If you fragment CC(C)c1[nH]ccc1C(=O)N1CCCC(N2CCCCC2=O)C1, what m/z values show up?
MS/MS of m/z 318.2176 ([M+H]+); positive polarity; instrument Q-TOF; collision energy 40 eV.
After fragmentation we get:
m/z 136.0762 ... 100 [C8H10NO+] / 183.1497 ... 52 [C10H19N2O+] / 84.0815 ... 28 [C5H10N+] / 108.0813 ... 17 [C7H10N+] / 93.0579 ... 5 [C6H7N+] / 80.0501 ... 3 [C5H6N+] / 121.0527 ... 3 [C7H7NO+] / 100.0763 ... 2 [C5H10NO+]
Ion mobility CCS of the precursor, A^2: 177.8
